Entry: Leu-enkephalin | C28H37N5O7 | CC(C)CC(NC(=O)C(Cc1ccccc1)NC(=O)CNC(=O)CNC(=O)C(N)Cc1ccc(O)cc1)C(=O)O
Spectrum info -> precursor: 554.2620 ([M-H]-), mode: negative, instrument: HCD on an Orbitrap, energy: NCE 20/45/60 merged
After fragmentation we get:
73.040;0.05  95.025;0.12  112.051;0.10  113.035;0.04  128.046;0.04  130.062;0.23  130.087;0.30  169.073;0.14  179.082;0.07  187.083;0.09  216.139;0.07  219.077;0.05  236.103;0.45  277.155;0.07  293.125;0.07  554.260;1.00
